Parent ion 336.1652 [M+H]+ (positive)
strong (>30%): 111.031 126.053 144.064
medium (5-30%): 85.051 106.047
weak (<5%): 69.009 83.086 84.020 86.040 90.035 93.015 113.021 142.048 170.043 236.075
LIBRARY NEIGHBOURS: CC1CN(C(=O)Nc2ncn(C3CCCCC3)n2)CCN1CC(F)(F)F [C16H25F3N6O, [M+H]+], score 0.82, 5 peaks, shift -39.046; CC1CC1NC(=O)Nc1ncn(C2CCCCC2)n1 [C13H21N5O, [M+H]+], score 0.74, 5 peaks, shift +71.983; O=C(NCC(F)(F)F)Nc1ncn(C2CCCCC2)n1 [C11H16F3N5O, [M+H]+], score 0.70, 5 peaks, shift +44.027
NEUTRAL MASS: 335.1569
FORMULA: C13H20F3N5O2
SMILES: FC(F)(F)C(O)CN(C)C(=O)Nc1ncn(C2CCCCC2)n1
INSTRUMENT: Bruker timsTOF Pro 2
COLLISION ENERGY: 60 eV
CCS: 177.5
